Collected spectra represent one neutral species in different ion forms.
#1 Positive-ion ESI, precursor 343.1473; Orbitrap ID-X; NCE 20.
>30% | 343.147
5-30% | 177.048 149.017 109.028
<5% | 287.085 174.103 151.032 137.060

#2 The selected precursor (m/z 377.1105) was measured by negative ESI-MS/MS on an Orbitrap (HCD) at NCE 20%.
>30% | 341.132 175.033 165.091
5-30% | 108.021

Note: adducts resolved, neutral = 342.1400 from 343.1473 as [M+H]+; 342.1411 from 377.1105 as [M+Cl]-.
Question: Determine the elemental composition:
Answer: C19H22N2O2S
Question: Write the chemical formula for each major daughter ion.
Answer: from the [M+H]+ precursor, 177.048 C9H9N2S+; 151.032 C7H7N2S+; 149.017 C7H5N2S+; 109.028 C6H5O2+
Question: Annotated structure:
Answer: CCC(C)Oc1ccc(OCCSc2nc3ccccc3[nH]2)cc1
